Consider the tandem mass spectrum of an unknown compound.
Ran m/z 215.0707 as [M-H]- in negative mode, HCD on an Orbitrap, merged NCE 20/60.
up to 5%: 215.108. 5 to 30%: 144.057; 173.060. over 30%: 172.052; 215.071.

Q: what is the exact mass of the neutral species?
216.0786
Identify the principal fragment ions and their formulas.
173.060 C11H9O2-; 172.052 C11H8O2-; 144.057 C10H8O-
What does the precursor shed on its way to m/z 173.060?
C2H2O
Chemical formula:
C13H12O3
Compound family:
Naphthalenes
Name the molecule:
Nepodin
SMILES:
c12cccc(O)c1c(O)c(C(C)=O)c(C)c2
Anyone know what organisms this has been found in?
Rumex japonicus, Stypandra glauca and 15 more
